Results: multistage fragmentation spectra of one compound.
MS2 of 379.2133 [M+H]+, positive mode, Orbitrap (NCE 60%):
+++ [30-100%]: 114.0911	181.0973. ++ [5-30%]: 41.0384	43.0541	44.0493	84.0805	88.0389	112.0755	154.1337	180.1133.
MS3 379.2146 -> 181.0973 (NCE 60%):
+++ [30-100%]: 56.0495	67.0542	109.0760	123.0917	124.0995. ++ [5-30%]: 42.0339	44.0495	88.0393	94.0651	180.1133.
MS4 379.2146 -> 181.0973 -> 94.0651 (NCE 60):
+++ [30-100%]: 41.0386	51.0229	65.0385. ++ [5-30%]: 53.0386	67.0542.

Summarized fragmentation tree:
C19H28FN4O3+ -(C10H15FN2O)-> C9H13N2O2+ -(C3H5NO2)-> C6H8N+
Question: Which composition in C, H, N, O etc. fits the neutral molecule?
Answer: C19H27FN4O3
Question: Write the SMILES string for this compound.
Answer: C(=O)(NCCNC(=O)C1CCCN(C(=O)Nc2ccccc2F)C1)C(C)C
